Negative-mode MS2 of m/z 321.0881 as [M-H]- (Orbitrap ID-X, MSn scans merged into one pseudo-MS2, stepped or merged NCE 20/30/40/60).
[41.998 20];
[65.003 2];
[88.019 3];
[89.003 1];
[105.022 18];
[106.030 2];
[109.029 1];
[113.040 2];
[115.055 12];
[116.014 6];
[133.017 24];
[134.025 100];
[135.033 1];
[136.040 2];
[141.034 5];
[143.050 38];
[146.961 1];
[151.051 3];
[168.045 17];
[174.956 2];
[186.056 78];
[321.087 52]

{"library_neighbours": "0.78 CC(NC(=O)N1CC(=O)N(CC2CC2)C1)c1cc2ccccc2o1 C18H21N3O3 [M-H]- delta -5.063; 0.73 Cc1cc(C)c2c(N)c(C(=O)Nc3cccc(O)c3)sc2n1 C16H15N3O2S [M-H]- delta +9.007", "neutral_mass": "322.0954", "candidate_formulas": "C18H14N2O4 (+0.1 ppm), C10H15F5N2O4 (+0.6 ppm), C8H20F2N4O3S2 (+2.8 ppm), C12H15N6O3P (+3.3 ppm), C19H10N6 (-4.1 ppm); 35 CHNOPSFCl formulas within 5 ppm", "formula": "C18H14N2O4", "fragments": "186.056 C11H8NO2-; 168.045 C11H6NO-; 143.050 C10H7O-; 134.025 C7H4NO2-; 133.017 C7H3NO2-; 116.014 C7H2NO-; 115.055 C9H7-; 41.998 CNO-", "class": "Benzenoids > Naphthalenes > Naphthalenecarboxylic acids and derivatives", "smiles": "O=C(NN=Cc1ccc(O)c(O)c1)c1cc2ccccc2cc1O", "name": "Dynasore"}
